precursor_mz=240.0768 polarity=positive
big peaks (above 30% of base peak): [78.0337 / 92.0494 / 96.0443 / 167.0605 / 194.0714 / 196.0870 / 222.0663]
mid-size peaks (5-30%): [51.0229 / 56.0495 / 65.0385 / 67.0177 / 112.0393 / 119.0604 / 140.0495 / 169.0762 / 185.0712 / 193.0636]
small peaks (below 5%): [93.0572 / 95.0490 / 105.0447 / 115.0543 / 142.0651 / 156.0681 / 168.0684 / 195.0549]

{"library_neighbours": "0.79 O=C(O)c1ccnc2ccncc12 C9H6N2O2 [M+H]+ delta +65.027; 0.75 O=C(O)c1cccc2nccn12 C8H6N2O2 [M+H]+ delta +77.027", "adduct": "[M+H]+", "formula": "C13H9N3O2", "fragments": "194.0714 C12H8N3+, 96.0443 C5H6NO+, 78.0337 C5H4N+", "smiles": "O=C(O)c1cccnc1-n1cnc2ccccc21", "instrument": "Orbitrap ID-X", "collision_energy": "NCE 60"}
